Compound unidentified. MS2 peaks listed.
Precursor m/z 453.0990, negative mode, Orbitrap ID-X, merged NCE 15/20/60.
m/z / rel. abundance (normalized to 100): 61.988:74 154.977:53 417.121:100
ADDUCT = [M+Cl]-
NEUTRAL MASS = 418.1295
FORMULA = C21H23ClN2O5
SMILES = COC(=O)C(Cc1ccccc1)NC(=O)c1cnc(OC2CCOCC2)c(Cl)c1
